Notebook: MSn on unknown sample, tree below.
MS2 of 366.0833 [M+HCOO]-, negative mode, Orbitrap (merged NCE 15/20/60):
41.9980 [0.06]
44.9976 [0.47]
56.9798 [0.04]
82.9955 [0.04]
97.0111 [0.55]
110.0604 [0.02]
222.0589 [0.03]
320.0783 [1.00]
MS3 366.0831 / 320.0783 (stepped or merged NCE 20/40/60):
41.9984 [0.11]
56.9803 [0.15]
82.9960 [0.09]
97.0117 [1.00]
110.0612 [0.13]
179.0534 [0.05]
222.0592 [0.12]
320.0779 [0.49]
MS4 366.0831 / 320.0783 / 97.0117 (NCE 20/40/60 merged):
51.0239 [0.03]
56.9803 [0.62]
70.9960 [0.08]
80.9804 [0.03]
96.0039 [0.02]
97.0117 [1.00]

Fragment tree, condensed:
C17H20NO4S2-, minus CH2O2 gives C16H18NO2S2-, minus C11H13NO2S gives C5H5S-
{"formula": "C16H19NO2S2", "smiles": "Cc1csc(C(=O)NC(c2cccs2)C2CCOCC2)c1", "name": "4-methyl-N-[(oxan-4-yl)(thiophen-2-yl)methyl]thiophene-2-carboxamide"}
